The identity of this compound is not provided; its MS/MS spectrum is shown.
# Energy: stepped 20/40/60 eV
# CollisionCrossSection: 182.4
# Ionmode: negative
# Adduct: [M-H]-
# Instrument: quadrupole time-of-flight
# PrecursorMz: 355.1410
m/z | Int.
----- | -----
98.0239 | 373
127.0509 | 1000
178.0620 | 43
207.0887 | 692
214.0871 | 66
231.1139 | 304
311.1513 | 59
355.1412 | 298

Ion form [M-H]-; neutral M computed as 355.1410 + 1.0073 = 356.1483.
Within 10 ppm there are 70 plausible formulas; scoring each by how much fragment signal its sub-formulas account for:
C18H20N4O4 -0.5 ppm, 100%
C13H21ClN8O2 +1.9 ppm, 100%
C12H21N8O3P +2.4 ppm, 100%
Candidate C18H20N4O4 preferred (-0.5 ppm, RDBE 11); candidates such as C13H21ClN8O2 achieve the same coverage only with more heteroatom kinds.
Can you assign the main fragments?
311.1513 C17H19N4O2-, loss of carbon dioxide (CO2)
231.1139 C13H15N2O2-, loss of C5H4N2O2
214.0871 C13H12NO2-, loss of C5H7N3O2
207.0887 C9H11N4O2-, loss of C9H8O2
178.0620 C8H8N3O2-, loss of C10H11NO2
127.0509 C5H7N2O2-, loss of C13H12N2O2
98.0239 C4H4NO2-, loss of C14H15N3O2
Substructure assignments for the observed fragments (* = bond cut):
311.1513 *Cn1ccc(NC(=O)C2CC(=O)N(CCc3ccccc3)C2)n1
231.1139 *NC(=O)C1CC(=O)N(CCc2ccccc2)C1
214.0871 *C(=O)C1CC(=O)N(CCc2ccccc2)C1
127.0509 *c1ccn(CC(=O)O)n1
This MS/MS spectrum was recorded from O=C(O)Cn1ccc(NC(=O)C2CC(=O)N(CCc3ccccc3)C2)n1, which has the formula C18H20N4O4.
